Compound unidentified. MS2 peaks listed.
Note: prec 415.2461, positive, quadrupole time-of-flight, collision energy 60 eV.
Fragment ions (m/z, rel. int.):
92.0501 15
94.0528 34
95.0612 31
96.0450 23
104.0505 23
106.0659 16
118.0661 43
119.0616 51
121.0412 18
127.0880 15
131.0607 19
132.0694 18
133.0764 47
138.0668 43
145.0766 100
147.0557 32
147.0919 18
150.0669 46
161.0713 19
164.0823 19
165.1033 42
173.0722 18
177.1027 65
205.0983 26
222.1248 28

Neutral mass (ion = [M+H]+): 415.2461 - 1.0073 = 414.2388 Da.
10 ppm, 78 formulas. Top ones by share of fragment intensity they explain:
C18H31FN6O4 -0.6 ppm, 98%
C19H35N4O4P -1.9 ppm, 98%
C21H30N6O3 +2.1 ppm, 100%
C15H31N10O2P +4.6 ppm, 100%
Tied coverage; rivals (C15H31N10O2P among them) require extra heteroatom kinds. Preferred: C21H30N6O3, +2.1 ppm, RDBE 10.
Major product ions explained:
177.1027 C10H13N2O+, loss of C11H18N4O2
165.1033 C9H13N2O+, loss of C12H18N4O2
150.0669 C7H8N3O+, loss of C14H23N3O2
145.0766 C9H9N2+, loss of C12H22N4O3
138.0668 C6H8N3O+, loss of C15H23N3O2
133.0764 C8H9N2+, loss of C13H22N4O3
119.0616 C7H7N2+, loss of C14H24N4O3
118.0661 C8H8N+, loss of C13H23N5O3
94.0528 C5H6N2+, loss of C16H25N4O3
Product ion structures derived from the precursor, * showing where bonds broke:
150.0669 *CNC(=O)c1cnnc(C)c1
138.0668 *NC(=O)c1cnnc(C)c1
94.0528 *c1cnnc(C)c1
Match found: C21H30N6O3 / COCCn1cc(C2C(CNC(=O)c3cnnc(C)c3)CC(=O)N2C(C)(C)C)cn1
